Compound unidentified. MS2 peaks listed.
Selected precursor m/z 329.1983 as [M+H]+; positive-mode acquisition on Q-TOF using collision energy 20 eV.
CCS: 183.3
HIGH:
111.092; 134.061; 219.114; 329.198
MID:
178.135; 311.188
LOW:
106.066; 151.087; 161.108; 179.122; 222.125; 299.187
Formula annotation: C18H24N4O2. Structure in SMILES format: CCc1cnccc1C(=O)NC1CCOC1c1c(C)nn(C)c1C.
